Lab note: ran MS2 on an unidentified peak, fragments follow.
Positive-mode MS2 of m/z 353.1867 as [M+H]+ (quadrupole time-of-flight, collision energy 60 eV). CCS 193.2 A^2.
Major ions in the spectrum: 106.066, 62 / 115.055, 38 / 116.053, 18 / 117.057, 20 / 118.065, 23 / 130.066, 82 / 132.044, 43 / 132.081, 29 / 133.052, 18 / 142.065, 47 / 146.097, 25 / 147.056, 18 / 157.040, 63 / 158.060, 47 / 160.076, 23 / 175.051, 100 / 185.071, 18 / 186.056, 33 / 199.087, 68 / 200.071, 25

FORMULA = C21H24N2O3
SMILES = c1(C(N)=O)cccc2c1CCCN2C(=O)CCCOc1ccc(C)cc1
NAME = 1-[4-(4-methylphenoxy)butanoyl]-1,2,3,4-tetrahydroquinoline-5-carboxamide
